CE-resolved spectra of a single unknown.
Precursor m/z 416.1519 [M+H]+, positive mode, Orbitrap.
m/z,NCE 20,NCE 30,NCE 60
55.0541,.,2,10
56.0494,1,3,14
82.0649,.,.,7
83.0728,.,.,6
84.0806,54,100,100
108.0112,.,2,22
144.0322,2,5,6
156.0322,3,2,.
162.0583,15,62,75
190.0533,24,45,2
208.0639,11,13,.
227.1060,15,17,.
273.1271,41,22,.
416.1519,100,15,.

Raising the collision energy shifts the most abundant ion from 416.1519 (C17H27ClN5O3S+) to 84.0806 (C5H10N+).
Q: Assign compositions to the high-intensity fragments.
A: 273.1271 C12H21N2O3S+; 227.1060 C10H16ClN4+; 208.0639 C10H11ClN3+; 190.0533 C7H12NO3S+; 162.0583 C6H12NO2S+; 108.0112 C2H6NO2S+; 84.0806 C5H10N+; 56.0494 C3H6N+
Q: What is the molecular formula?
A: C17H26ClN5O3S
Q: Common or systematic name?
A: 5-chloro-N-[1-(1-methanesulfonylpiperidine-4-carbonyl)piperidin-4-yl]-N-methylpyrimidin-2-amine
Q: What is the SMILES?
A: CN(c1ncc(Cl)cn1)C1CCN(C(=O)C2CCN(S(C)(=O)=O)CC2)CC1
